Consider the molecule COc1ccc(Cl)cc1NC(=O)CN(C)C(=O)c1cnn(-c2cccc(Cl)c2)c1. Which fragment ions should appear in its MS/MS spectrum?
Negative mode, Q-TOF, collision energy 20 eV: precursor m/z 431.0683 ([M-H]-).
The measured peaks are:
<pre>
121.0412[22%]
156.0217[4%]
177.0219[14%]
227.0585[4%]
248.0596[11%]
259.0138[2%]
274.0386[100%]
304.0489[7%]
364.0613[2%]
431.0682[45%]
</pre>
Ion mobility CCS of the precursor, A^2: 199.2
